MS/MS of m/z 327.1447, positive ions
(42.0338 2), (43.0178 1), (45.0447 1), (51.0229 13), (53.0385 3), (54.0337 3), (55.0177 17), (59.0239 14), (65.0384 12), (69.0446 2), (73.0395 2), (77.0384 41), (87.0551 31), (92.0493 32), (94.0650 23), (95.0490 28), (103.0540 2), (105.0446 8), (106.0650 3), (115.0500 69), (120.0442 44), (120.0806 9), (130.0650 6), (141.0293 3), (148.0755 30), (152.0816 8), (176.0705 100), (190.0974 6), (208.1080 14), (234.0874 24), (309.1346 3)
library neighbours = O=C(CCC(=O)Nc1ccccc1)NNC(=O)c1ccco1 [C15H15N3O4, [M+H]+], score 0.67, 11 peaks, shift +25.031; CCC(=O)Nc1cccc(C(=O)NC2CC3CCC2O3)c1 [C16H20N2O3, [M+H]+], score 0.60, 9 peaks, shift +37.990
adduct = [M+H]+
candidate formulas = C17H18N4O3 (-1.4 ppm), C12H27ClN4S2 (+2.6 ppm), C14H27FO3S2 (-3.5 ppm), C17H21ClF2N2 (+4.0 ppm), C11H24Cl2N6O (-4.4 ppm); 25 CHNOPSFCl formulas within 5 ppm
formula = C17H18N4O3
fragments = 176.0705 C10H10NO2+, 120.0442 C7H6NO+, 115.0500 C4H7N2O2+, 92.0493 C6H6N+, 77.0384 C6H5+
smiles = O=C(CCC(=O)Nc1ccccc1)NNC(=O)Nc1ccccc1
instrument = Orbitrap ID-X, MSn scans merged into one pseudo-MS2
collision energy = merged NCE 15/20/40/60
